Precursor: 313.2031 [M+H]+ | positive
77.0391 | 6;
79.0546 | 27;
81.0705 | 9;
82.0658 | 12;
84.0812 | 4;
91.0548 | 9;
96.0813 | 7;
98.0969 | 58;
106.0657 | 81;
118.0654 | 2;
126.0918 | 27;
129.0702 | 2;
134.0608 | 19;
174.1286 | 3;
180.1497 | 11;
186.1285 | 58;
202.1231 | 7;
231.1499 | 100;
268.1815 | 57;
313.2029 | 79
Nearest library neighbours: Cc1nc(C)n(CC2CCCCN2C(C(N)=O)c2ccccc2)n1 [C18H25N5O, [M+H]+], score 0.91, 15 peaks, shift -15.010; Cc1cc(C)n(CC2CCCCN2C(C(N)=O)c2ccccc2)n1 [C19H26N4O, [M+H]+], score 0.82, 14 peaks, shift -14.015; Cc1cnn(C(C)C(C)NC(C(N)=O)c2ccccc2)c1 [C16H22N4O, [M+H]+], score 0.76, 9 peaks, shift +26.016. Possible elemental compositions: C18H24N4O (+2.6 ppm), C16H29N2O2P (-2.7 ppm), C14H30ClFN2O2 (-6.9 ppm), C15H30F2O2S (+7.6 ppm); 19 CHNOPSFCl formulas within 10 ppm. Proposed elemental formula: C18H24N4O. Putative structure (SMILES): Cc1cnn(CC2CCCCN2C(C(N)=O)c2ccccc2)c1. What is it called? 2-{2-[(4-methyl-1H-pyrazol-1-yl)methyl]piperidin-1-yl}-2-phenylacetamide. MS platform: Bruker timsTOF Pro 2. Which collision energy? 20/40/60 eV combined. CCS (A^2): 172.7.
